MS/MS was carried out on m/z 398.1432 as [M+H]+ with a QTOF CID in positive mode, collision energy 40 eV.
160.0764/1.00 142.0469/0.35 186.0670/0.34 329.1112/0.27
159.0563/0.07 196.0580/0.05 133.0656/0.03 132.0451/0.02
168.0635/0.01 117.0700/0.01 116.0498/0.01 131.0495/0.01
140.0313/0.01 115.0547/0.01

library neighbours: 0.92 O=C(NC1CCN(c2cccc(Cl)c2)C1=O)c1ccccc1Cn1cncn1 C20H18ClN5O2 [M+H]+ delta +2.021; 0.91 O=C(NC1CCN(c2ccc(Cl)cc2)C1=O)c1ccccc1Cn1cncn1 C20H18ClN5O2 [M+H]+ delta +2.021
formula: C20H17F2N5O2
precursor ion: C20H18F2N5O2+
fragments: 329.1112 C18H15F2N2O2+; 196.0580 C10H8F2NO+; 142.0469 C7H6F2N+
smiles: O=C(NC1CCN(c2c(F)cccc2F)C1=O)c1ccccc1Cn1cncn1
